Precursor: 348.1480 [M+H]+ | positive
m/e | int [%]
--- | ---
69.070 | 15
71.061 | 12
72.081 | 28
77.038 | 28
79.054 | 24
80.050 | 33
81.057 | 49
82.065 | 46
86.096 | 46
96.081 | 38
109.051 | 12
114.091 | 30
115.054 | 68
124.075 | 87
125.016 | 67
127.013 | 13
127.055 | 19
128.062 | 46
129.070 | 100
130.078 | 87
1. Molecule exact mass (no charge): 347.1401
2. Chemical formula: C18H22ClN3O2
3. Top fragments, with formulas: 130.078 C10H10+, 129.070 C10H9+, 124.075 C7H10NO+
4. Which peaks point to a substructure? 125.016 = chlorobenzyl; 77.038 = phenyl
5. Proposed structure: Cc1noc(C(C)C)c1NC(=O)NC1CC(c2ccc(Cl)cc2)C1
6. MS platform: Bruker timsTOF Pro 2
7. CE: 60 eV
8. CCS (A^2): 196.3
